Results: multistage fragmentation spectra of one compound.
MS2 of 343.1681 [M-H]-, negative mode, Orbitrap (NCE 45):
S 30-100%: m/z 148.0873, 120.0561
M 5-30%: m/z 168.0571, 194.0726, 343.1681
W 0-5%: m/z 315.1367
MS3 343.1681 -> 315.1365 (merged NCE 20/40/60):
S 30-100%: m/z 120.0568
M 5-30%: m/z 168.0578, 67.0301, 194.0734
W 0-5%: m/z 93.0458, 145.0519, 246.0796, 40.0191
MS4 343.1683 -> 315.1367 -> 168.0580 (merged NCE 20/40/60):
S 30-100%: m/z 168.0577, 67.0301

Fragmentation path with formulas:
C17H20FN6O- -(C2H4)-> C15H16FN6O- -(C8H9N3)-> C7H7FN3O-
formula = C17H21FN6O
smiles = C1CCC1c1cc(N2CCN(c3nc(C)c(F)c(=O)[nH]3)CC2)ncn1
